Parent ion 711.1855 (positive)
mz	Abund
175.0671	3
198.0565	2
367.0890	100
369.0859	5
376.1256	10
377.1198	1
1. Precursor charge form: [2M+Na]+
2. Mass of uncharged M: 344.0995
3. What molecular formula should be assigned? C18H17FN2O2S
4. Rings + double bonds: 11
5. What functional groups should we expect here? sulfone; benzene ring; pyrazole; aryl fluoride
6. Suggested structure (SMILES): c1c(F)cccc1-n1ccc(CS(=O)(=O)CCc2ccccc2)n1
7. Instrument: Bruker timsTOF Pro 2
8. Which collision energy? 60 eV
9. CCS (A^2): 249.4
